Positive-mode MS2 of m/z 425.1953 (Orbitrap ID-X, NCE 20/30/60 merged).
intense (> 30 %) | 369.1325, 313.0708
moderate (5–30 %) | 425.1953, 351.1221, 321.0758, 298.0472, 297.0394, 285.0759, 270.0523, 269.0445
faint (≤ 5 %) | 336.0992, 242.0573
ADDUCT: [M+H]+
FORMULA: C25H28O6
SMILES: COc1cc2oc3cc(O)c(CC=C(C)C)c(O)c3c(=O)c2c(CC=C(C)C)c1OC
NAME: Cowaxanthone B
